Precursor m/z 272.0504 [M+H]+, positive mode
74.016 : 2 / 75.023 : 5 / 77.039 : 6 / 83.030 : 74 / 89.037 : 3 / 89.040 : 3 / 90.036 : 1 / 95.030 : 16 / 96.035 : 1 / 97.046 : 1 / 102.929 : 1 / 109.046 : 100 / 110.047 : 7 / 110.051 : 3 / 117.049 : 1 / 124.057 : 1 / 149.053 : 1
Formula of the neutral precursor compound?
C10H10FN3O3S
Q: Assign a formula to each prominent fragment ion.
109.046 C7H6F+, 95.030 C6H4F+, 77.039 C6H5+
Give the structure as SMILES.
Cc1nc(NS(=O)(=O)Cc2cccc(F)c2)no1
MS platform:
Bruker timsTOF Pro 2
Collision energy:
60 eV
CCS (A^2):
149.2
